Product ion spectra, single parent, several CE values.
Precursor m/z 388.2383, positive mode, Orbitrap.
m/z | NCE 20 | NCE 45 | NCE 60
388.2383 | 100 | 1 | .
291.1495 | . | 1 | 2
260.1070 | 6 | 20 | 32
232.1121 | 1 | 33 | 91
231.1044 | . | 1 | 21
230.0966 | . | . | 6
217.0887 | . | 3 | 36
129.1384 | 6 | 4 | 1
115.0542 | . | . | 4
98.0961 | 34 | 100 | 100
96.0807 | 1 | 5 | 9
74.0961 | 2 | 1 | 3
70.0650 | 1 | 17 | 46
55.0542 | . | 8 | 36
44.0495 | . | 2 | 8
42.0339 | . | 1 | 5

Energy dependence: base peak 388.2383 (C25H30N3O+) at low CE -> 98.0961 (C6H12N+) at high CE.
1. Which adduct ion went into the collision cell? [M+H]+
2. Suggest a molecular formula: C25H29N3O
3. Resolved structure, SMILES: Cc1nc2ccccc2c(-c2ccccc2)c1CC(=O)N(C)C1CCN(C)CC1
